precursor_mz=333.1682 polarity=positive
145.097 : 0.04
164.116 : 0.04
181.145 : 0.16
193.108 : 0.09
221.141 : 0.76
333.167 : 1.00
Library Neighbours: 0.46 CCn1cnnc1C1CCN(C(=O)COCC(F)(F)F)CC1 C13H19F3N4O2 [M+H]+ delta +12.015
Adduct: [M+H]+
Formula: C15H20N6O3
Precursor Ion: C15H21N6O3+
Fragments: 221.141 C11H17N4O+; 193.108 C9H13N4O+; 181.145 C9H17N4+; 164.116 C9H14N3+
Rdbe: 9
Groups: amide
Smiles: CC(NC(=O)Cn1[nH]c(=O)ccc1=O)c1nnc2n1CCCCC2
Instrument: Bruker timsTOF Pro 2
Collision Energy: 20 eV
Ccs: 172.6
